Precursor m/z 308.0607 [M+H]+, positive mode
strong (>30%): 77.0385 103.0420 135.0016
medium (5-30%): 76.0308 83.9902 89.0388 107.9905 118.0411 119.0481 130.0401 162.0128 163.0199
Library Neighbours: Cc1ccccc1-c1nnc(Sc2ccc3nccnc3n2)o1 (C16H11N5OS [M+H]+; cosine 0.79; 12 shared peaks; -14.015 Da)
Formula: C15H9N5OS
Fragments: 162.0128 C7H4N3S+, 130.0401 C7H4N3+, 77.0385 C6H5+, 76.0308 C6H4+
Rdbe: 14
Smiles: c1ccc(-c2nnc(Sc3ccc4nccnc4n3)o2)cc1
Instrument: Bruker timsTOF Pro 2
Collision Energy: 60 eV
Ccs: 166.7
